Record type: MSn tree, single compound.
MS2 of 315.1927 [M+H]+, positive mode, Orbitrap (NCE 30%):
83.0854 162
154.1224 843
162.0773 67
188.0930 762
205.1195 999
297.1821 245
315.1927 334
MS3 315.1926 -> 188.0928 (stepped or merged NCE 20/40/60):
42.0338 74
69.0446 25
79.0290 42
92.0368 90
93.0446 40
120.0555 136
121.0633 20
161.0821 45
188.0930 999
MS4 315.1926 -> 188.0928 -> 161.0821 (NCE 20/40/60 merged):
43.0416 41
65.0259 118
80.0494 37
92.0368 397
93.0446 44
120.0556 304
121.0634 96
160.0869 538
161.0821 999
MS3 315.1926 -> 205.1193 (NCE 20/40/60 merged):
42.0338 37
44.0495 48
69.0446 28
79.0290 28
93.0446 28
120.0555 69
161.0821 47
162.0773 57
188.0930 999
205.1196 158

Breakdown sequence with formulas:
C16H23N6O+ -(C7H13NO)-> C9H10N5+ -(CHN)-> C8H9N4+
C16H23N6O+ -(C7H10O)-> C9H13N6+
1. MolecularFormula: C16H22N6O
2. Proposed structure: c1ccn(-c2ccc(NCCNC(=O)C3CCCCC3)nn2)n1
